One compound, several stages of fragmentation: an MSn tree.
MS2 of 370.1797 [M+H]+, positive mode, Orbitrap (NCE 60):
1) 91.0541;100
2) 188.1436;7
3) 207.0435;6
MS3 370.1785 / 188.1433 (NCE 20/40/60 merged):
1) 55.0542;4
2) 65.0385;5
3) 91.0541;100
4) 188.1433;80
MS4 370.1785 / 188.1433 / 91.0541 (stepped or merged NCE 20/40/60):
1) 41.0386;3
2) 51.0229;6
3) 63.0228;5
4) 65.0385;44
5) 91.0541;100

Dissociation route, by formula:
C20H25ClN5+, minus C7H7ClN4 gives C13H18N+, minus C6H11N gives C7H7+
{"formula": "C20H24ClN5", "smiles": "CC1CCN(Cc2ccccc2)CC1N(C)c1nc(Cl)nc2[nH]ccc12", "name": "N-((3S,4S)-1-benzyl-4-methylpiperidin-3-yl)-2-chloro-N-methyl-7H-pyrrolo[2,3-d]pyrimidin-4-amine"}
